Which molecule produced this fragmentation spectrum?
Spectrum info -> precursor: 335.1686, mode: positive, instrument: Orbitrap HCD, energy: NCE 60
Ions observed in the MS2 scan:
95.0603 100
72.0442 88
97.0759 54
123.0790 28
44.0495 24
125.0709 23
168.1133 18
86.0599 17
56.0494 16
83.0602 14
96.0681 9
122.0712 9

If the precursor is [M+H]+, then M = 335.1686 - 1.0073 = 334.1613 Da.
Elemental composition C14H21F3N4O2 (-1.0 ppm, RDBE 5), picked from 17 formulas within 5 ppm.
The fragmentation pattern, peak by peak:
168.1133 C8H14N3O+, loss of C6H8F3NO
125.0709 C6H9N2O+, loss of C8H13F3N2O
123.0790 C6H9N3+, loss of C8H13F3NO2
97.0759 C5H9N2+, loss of C9H13F3N2O2
95.0603 C5H7N2+, loss of C9H15F3N2O2
72.0442 C3H6NO+, loss of C11H16F3N3O
44.0495 C2H6N+, loss of C12H16F3N3O2
Bond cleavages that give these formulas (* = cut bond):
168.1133 *N1CCOC(c2ccnn2C)C1
97.0759 *C(*)c1ccnn1C
95.0603 *C(*)c1ccnn1C
It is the C14H21F3N4O2 compound drawn as C1C(c2ccnn2C)OCCN1C(=O)NC(C(C)C)C(F)(F)F.
